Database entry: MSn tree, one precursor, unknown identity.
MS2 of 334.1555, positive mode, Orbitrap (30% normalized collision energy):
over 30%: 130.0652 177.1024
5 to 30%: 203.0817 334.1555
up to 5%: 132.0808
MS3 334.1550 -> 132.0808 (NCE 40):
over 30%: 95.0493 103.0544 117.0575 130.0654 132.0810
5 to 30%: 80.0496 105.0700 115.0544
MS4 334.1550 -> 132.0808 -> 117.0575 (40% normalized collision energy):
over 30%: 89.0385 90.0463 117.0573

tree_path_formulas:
C20H20N3O2+ -(C11H10N2O2)-> C9H10N+ -(CH3)-> C8H7N+
Adduct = [M+H]+
Formula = C20H19N3O2
Smiles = c1(C(C)C)nc2cc(NC(=O)Cc3c[nH]c4ccccc34)ccc2o1
